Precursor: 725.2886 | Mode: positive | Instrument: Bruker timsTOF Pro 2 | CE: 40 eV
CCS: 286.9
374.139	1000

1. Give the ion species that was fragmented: [2M+Na]+
2. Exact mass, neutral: 351.1495
3. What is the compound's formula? C19H18FN5O
4. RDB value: 13
